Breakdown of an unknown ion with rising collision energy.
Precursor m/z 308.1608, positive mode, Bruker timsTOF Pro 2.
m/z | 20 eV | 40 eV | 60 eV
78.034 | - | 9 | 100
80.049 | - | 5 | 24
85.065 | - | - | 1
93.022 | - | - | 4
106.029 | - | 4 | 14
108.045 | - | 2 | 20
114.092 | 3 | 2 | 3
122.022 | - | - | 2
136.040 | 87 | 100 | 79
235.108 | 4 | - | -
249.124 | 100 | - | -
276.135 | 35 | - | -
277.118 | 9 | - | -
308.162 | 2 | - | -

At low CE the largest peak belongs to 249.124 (C13H17N2O3+); by high CE, 78.034 (C5H4N+) is largest.
- How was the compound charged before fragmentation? [M+H]+
- Which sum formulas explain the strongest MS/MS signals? 276.135 C14H18N3O3+, 249.124 C13H17N2O3+, 136.040 C7H6NO2+, 108.045 C6H6NO+, 106.029 C6H4NO+, 80.049 C5H6N+, 78.034 C5H4N+
- Molecular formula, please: C15H21N3O4
- SMILES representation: CNC(=O)C1(COC)CCCN1C(=O)c1cccnc1OC
